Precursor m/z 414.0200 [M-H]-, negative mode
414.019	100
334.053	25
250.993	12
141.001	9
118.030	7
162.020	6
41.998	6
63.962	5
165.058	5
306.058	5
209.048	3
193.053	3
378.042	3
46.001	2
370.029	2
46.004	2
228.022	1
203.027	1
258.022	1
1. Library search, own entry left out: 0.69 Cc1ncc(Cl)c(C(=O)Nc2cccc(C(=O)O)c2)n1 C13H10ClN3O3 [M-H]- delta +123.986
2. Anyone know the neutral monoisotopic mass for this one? 415.0281
3. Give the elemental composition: C20H14ClNO5S
4. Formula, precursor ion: C20H13ClNO5S-
5. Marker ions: 41.998 = cyanate
6. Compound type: Benzene and substituted derivatives / Anilides
7. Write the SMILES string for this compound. O=C(Nc1ccccc1C(=O)O)c1cc(S(=O)(=O)c2ccccc2)ccc1Cl
8. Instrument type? Orbitrap ID-X, MSn scans merged into one pseudo-MS2
9. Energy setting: merged NCE 20/30/40/60
